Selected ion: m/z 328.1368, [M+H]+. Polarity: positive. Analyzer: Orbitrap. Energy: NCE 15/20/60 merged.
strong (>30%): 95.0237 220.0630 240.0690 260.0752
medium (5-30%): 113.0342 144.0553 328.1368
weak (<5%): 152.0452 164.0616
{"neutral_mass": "327.1307", "candidate_formulas": "C13H20F3NO5 (+0.5 ppm), C11H25N3O4S2 (+2.7 ppm), C14H22ClN5S (+3.3 ppm), C14H16F3N5O (-3.6 ppm); 20 CHNOPSFCl formulas within 5 ppm", "formula": "C14H16F3N5O", "rdbe": "8", "smiles": "Cn1cc(NC(=O)c2ccnn2C2CCCC2)c(C(F)(F)F)n1"}
